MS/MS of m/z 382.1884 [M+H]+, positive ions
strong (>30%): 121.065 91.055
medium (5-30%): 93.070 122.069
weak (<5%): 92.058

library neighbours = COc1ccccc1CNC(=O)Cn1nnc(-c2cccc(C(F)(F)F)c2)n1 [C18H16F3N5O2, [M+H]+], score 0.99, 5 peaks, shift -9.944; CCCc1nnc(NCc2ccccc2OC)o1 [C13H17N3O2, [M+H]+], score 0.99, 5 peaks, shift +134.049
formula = C20H23N5O3
fragments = 121.065 C8H9O+, 93.070 C7H9+, 91.055 C7H7+
diagnostic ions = 91.055 = benzyl/tropylium
smiles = COc1ccccc1CN(CC1CCCO1)C(=O)c1ccnc2c1nnn2C
instrument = Bruker timsTOF Pro 2
collision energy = stepped 20/40/60 eV
ccs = 185.3
